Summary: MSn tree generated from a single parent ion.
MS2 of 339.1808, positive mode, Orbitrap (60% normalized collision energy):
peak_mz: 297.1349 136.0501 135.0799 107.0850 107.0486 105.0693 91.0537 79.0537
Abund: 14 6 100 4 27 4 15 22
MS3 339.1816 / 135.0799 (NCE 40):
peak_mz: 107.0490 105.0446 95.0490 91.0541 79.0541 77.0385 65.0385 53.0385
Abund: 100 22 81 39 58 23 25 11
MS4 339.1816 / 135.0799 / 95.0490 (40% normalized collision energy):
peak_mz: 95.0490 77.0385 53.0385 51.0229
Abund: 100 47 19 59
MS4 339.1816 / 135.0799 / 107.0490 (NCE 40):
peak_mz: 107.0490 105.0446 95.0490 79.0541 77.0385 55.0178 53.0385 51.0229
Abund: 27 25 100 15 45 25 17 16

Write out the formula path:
C19H23N4O2+, minus C10H12N4O gives C9H11O+, minus C3H4 gives C6H7O+
C19H23N4O2+, minus C10H12N4O gives C9H11O+, minus C2H4 gives C7H7O+
Question: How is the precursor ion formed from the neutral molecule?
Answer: [M+H]+
Question: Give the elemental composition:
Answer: C19H22N4O2
Question: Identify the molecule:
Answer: 2-{[(3-ETHOXYPHENYL)METHYL]AMINO}-4-(PROPAN-2-YL)-3H,4H-PYRIDO[3,4-B]PYRAZIN-3-ONE
Question: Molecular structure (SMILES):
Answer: CCOc1cccc(CNc2nc3ccncc3n(C(C)C)c2=O)c1
